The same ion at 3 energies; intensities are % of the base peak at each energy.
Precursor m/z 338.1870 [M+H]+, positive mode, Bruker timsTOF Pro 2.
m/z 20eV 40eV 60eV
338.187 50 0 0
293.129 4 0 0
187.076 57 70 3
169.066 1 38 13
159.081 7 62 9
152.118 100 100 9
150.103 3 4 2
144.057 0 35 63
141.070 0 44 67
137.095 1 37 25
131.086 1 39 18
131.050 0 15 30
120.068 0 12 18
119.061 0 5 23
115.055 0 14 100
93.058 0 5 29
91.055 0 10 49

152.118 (C8H14N3+) rules the low-energy spectrum, and 115.055 (C9H7+) rules the high-energy one.
What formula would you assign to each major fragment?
187.076 C12H11O2+; 169.066 C12H9O+; 159.081 C11H11O+; 152.118 C8H14N3+; 144.057 C8H6N3+; 141.070 C11H9+; 131.086 C10H11+; 131.050 C9H7O+
What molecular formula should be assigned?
C20H23N3O2
SMILES:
CN(C)c1ncccc1N(C)C(=O)C1CC12CCOc1ccccc12
